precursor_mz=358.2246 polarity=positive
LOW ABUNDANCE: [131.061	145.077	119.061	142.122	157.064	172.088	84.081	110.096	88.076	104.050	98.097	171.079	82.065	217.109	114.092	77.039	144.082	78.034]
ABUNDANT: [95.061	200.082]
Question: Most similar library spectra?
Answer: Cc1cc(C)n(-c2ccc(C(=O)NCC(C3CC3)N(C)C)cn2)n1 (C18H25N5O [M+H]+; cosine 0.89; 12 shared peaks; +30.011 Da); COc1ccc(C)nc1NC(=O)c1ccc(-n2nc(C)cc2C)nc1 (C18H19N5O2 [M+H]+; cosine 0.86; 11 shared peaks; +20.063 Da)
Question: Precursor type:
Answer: [M+H]+
Question: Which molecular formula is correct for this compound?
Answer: C19H27N5O2
Question: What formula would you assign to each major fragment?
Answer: 200.082 C11H10N3O+; 131.061 C8H7N2+; 95.061 C5H7N2+
Question: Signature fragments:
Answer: 84.081 = tetrahydropyridinium (piperidine type)
Question: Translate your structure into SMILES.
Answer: COCCN1CCC(NC(=O)c2ccc(-n3nc(C)cc3C)nc2)CC1
Question: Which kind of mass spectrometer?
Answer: Bruker timsTOF Pro 2
Question: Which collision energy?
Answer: 60 eV
Question: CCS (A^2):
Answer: 197.6
